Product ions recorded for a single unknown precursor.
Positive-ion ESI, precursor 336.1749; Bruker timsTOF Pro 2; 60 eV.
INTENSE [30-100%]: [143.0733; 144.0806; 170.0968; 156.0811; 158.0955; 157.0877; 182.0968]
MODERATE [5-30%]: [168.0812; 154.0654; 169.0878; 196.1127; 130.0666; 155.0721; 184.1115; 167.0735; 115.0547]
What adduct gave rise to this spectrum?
[M+H]+
Formula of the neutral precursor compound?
C17H25N3O2S
Molecular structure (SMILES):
Cc1cccc2[nH]cc(CCNS(=O)(=O)N(C)C(C)C3CC3)c12
